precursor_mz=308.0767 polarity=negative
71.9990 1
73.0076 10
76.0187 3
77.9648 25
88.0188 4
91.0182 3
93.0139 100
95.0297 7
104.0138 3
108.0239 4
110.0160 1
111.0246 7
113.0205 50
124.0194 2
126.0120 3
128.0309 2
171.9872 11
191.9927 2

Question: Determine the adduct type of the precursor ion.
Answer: [M-H]-
Question: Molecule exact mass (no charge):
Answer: 309.0846
Question: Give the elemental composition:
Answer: C12H17F2NO4S
Question: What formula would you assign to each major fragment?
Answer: 113.0205 C6H3F2-, 93.0139 C6H2F-, 77.9648 NO2S-
Question: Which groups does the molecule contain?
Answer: alcohol; methoxy; sulfonamide; benzene ring; aryl fluoride
Question: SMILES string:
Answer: COCCC(C)(O)CNS(=O)(=O)c1ccc(F)cc1F
Question: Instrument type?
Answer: Bruker timsTOF Pro 2
Question: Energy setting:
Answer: 60 eV
Question: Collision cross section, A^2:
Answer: 176.6
